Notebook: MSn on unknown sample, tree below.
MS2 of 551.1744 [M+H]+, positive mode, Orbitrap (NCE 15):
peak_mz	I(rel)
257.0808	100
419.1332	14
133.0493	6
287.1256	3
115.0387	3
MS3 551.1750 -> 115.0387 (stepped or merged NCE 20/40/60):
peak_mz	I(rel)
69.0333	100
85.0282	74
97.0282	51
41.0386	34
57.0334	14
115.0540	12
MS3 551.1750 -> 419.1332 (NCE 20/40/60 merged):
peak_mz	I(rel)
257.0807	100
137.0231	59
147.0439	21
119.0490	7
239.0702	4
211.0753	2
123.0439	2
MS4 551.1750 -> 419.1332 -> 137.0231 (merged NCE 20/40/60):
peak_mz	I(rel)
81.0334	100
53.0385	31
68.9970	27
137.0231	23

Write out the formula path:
C26H31O13+ -(C21H24O10)-> C5H7O3+
C26H31O13+ -(C5H8O4)-> C21H23O9+ -(C14H18O6)-> C7H5O3+
What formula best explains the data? C26H30O13. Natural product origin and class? Shikimates and Phenylpropanoids > Flavonoids. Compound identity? Isoliquiritin apioside. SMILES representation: O=C(C=Cc1ccc(OC2OC(CO)C(O)C(O)C2OC2OCC(O)(CO)C2O)cc1)c1ccc(O)cc1O.
